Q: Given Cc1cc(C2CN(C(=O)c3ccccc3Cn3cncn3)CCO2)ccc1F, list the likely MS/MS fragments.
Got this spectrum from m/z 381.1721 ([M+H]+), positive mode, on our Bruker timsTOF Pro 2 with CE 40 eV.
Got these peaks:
91.0549 [21] 104.0503 [2] 119.0496 [44](C8H7O+) 123.0611 [5](C8H8F+) 132.0449 [26](C8H6NO+) 133.0541 [3] 159.0557 [27] 160.0762 [73](C10H10NO+) 178.1035 [4](C11H13FN+) 186.0666 [100](C10H8N3O+) 211.0927 [6] 213.1077 [4] 223.0923 [3] 227.0873 [4] 241.1028 [7] 312.1401 [46](C19H19FNO2+)
CCS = 193.8
